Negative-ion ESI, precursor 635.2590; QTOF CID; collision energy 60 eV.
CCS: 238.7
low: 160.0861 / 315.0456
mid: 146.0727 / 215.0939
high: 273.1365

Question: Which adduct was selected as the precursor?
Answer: [2M-H]-
Question: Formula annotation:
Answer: C15H18N4O4
Question: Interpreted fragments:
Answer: 273.1365 C14H17N4O2-, 215.0939 C11H11N4O-, 146.0727 C8H8N3-
Question: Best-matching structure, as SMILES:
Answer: Cc1cc(C(=O)N2CCOCC2CC(=O)O)c2cnn(C)c2n1
